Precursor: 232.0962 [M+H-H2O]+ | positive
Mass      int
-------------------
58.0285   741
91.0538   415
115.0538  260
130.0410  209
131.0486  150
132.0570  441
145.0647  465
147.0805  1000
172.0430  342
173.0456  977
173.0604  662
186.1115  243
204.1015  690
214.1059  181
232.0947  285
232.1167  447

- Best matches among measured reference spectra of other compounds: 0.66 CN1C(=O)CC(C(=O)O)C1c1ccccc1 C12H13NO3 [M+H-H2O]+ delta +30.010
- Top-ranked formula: C13H15NO4
- What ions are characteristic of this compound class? 91.0538 = benzyl/tropylium
- Propose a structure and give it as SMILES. COc1ccc(C2C(C(=O)O)CC(=O)N2C)cc1
- Instrument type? Orbitrap ID-X
- CE: merged NCE 20/30/60
